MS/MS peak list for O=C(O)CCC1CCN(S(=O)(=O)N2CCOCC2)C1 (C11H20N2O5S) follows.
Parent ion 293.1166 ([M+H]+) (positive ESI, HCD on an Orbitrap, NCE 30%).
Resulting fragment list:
275.1064 <39>  211.1445 <32>  195.1494 <22>  128.1071 <27>  126.0914 <100>  86.0601 <29>  84.0444 <64>  82.0651 <35>
